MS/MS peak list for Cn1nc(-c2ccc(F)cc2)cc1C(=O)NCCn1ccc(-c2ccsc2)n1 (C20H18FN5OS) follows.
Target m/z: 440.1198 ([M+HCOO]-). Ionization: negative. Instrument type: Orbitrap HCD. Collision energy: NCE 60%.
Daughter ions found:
149.0171=1000, 54.0343=228, 120.0249=65, 175.0669=22
